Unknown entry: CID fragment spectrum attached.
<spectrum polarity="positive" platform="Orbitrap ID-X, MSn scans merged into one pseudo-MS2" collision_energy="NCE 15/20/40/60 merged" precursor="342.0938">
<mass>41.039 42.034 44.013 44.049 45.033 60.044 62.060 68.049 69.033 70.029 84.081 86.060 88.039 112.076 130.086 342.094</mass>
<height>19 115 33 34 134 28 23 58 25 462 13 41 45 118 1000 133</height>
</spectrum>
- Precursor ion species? [M+H]+
- What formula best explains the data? C14H19N3O3S2
- Which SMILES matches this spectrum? C(=O)(CCCSc1nc2sc(C)c(C)c2c(=O)[nH]1)NCCO
